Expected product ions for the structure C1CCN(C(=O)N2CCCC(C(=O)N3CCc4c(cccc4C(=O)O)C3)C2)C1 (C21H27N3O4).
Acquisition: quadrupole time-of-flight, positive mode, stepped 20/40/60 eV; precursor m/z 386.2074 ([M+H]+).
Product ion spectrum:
s > 30 % | 386.208, 315.135, 209.129, 204.066, 117.071
m 5–30 % | 287.140, 190.087, 181.134, 162.058, 161.061, 115.055, 98.061
w ≤ 5 % | 143.050, 110.061, 91.055
